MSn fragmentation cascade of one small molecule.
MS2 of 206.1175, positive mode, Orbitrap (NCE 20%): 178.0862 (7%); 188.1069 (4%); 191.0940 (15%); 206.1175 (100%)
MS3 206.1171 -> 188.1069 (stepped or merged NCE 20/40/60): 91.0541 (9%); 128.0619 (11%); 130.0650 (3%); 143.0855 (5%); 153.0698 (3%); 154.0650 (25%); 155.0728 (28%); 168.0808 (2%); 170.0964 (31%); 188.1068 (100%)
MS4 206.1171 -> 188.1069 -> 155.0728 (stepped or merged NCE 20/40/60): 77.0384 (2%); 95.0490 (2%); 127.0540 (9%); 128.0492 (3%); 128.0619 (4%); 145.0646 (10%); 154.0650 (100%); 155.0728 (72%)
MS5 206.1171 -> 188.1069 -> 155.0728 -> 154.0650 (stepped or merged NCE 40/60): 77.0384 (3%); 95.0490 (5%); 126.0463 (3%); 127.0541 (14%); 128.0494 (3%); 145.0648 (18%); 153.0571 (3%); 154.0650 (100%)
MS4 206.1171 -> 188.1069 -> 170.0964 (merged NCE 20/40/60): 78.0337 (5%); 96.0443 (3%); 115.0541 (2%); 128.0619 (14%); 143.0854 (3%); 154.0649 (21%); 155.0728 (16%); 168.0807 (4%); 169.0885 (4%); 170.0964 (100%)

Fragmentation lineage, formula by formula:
C12H16NO2+ -(H2O)-> C12H14NO+ -(CH5O)-> C11H9N+ -(H)-> C11H8N+
C12H16NO2+ -(H2O)-> C12H14NO+ -(H2O)-> C12H12N+
adduct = [M+H]+
formula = C12H15NO2
smiles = CN1CCCc2cc(CC(=O)O)ccc21
